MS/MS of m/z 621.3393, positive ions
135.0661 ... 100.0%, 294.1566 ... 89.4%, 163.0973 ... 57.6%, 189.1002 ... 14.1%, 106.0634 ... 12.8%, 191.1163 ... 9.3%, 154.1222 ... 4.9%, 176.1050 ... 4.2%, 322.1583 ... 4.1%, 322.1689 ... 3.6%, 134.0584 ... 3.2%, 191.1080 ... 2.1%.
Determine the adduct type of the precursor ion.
[2M+Na]+
Formula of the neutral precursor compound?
C16H21N5O
Which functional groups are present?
amide; benzene ring
Enter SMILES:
C(CC(=O)NCC1CCC1)Cn1nnc(-c2ccccc2)n1
Instrument:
Bruker timsTOF Pro 2
Energy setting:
60 eV
CCS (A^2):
248.2
